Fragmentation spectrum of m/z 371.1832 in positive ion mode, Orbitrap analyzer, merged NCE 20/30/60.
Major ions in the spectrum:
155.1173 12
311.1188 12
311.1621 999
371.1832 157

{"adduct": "[M+Na]+", "neutral_mass": "348.1937", "candidate_formulas": "C20H28O5 (+0.9 ppm), C18H30F2O2S (+1.5 ppm), C17H29FO6 (-2.4 ppm), C13H25F5N4O (-2.5 ppm); 18 CHNOPSFCl formulas within 5 ppm", "formula": "C20H28O5", "fragments": "311.1621 C18H24NaO3+", "neutral_losses": "C2H4O2 (acetic acid) to 311.1621", "rdbe": "7", "class": "Eicosanoids", "smiles": "CCC=CCC1C(=O)C=CC1(CCCCC1CCC(=O)O1)OC(C)=O"}
